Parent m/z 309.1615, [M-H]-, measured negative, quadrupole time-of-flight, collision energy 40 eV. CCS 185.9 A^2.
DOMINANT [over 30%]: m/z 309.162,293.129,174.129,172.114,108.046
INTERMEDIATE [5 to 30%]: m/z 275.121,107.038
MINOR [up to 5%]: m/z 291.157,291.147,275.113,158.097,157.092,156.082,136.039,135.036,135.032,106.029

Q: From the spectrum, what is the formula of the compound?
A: C19H22N2O2
Q: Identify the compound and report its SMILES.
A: Cc1cc(=O)c(C(=O)N2CCc3cc(C(C)(C)C)ccc32)c[nH]1
